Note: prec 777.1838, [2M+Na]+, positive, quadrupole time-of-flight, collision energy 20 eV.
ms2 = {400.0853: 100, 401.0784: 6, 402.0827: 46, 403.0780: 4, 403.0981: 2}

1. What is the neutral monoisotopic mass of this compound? 377.0965
2. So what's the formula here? C18H20ClN3O2S
3. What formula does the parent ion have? C36H40Cl2N6NaO4S2+
